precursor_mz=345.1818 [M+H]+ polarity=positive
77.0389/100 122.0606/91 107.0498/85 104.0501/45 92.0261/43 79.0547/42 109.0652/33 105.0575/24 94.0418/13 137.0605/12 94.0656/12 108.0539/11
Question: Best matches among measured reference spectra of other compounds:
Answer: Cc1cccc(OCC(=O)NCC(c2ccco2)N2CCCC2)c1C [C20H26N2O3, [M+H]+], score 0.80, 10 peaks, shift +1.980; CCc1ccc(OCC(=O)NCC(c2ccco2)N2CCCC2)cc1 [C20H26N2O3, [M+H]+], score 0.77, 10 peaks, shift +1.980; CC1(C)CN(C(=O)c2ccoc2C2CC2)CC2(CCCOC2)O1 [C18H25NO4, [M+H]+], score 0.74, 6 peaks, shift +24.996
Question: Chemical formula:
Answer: C19H24N2O4
Question: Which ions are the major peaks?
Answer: 122.0606 C7H8NO+, 109.0652 C7H9O+, 107.0498 C7H7O+, 105.0575 C7H7N+, 104.0501 C7H6N+, 92.0261 C6H4O+, 79.0547 C6H7+, 77.0389 C6H5+
Question: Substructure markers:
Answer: 77.0389 = phenyl
Question: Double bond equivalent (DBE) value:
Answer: 9
Question: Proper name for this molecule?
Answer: N-[2-(furan-2-yl)-2-(pyrrolidin-1-yl)ethyl]-2-(4-methoxyphenoxy)acetamide
Question: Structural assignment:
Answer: COc1ccc(OCC(=O)NCC(c2ccco2)N2CCCC2)cc1
Question: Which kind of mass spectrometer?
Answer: Bruker timsTOF Pro 2
Question: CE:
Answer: 60 eV
Question: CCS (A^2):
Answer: 186.8
